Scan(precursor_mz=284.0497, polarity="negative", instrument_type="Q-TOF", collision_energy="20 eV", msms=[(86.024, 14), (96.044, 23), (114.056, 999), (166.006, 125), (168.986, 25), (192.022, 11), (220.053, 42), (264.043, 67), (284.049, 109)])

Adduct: [M-H]-
Candidate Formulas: C13H13ClFNO3 (+0.6 ppm), C14H8F5N (-2.5 ppm), C11H13Cl2N5 (+7.6 ppm), C12H10F3N3S (+7.8 ppm), C11H10ClF2N5 (-8.1 ppm); 41 CHNOPSFCl formulas within 10 ppm
Formula: C13H13ClFNO3
Precursor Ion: C13H12ClFNO3-
Fragments: 264.043 C13H11ClNO3-, 166.006 C8H5ClNO-, 114.056 C5H8NO2-
Neutral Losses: FH (hydrogen fluoride) to 264.043
Smiles: Fc1cccc(Cl)c1CC(=O)NC1(C(=O)O)CCC1
